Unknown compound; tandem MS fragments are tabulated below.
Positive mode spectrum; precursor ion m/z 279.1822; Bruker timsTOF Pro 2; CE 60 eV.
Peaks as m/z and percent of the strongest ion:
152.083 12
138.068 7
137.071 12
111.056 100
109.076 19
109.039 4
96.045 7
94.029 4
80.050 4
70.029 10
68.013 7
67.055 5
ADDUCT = [M+H]+
PRECURSOR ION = C14H23N4O2+
FORMULA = C14H22N4O2
RDBE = 6
GROUPS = methoxy; tertiary amine; aniline nitrogen; piperazine; pyrimidine
SMILES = c1nc(OC)cc(N2CCN(C3CCOCC3)CC2)n1
